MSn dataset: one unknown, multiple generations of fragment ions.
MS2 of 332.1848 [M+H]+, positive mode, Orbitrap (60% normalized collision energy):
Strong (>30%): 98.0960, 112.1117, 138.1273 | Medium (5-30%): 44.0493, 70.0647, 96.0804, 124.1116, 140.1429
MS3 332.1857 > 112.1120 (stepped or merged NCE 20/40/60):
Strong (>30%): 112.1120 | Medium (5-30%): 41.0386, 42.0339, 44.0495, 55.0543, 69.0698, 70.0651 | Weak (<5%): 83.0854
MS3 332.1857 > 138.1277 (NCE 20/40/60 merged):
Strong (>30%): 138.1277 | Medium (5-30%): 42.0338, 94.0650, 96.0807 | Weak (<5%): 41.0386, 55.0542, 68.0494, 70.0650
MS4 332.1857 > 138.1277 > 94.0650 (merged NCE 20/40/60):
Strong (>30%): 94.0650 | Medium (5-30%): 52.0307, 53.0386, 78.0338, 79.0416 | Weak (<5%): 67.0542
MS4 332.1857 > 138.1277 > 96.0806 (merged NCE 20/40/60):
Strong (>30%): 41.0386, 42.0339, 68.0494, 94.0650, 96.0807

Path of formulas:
C19H26NO4+ -(C12H12O4)-> C7H14N+
C19H26NO4+ -(C10H10O4)-> C9H16N+ -(C3H8)-> C6H8N+
C19H26NO4+ -(C10H10O4)-> C9H16N+ -(C3H6)-> C6H10N+
- Proposed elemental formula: C19H25NO4
- Name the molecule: 7-[2-hydroxy-3-(4-methyl-1-piperidinyl)propoxy]-4-methyl-2H-chromen-2-one
- Annotated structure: Cc1cc(=O)oc2cc(OCC(O)CN3CCC(C)CC3)ccc12
